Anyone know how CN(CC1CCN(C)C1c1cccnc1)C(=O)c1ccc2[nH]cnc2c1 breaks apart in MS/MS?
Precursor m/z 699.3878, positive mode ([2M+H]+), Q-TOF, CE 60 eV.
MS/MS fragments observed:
145.0401, 1000 <C8H5N2O+>
307.1575, 96 <C18H19N4O+>
96.0798, 78 <C6H10N+>
206.1673, 63
176.0806, 61 <C9H10N3O+>
132.0835, 51
175.1254, 46
CCS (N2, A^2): 254.9
